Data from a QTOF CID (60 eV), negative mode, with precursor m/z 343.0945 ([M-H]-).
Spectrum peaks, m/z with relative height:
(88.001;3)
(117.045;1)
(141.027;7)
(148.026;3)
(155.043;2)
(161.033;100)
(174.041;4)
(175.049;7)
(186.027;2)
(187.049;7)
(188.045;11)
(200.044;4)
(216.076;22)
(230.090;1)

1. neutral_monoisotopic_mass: 344.1016
2. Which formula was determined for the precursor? C15H15ClF3N4-
3. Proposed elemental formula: C15H16ClF3N4
4. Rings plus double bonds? 8
5. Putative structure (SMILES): FC(F)(F)c1cnc(C2CCN(Cc3cncc(Cl)c3)CC2)[nH]1
